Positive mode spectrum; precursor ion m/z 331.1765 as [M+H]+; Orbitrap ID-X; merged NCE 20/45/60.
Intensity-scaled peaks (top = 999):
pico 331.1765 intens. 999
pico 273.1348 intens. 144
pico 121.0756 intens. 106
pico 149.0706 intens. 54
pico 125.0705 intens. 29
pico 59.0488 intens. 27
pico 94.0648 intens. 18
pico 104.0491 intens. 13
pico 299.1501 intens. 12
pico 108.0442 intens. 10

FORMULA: C17H22N4O3
SMILES: C1CC(C(=O)NCc2ccnc(OCCOC)c2)Cc2[nH]cnc21
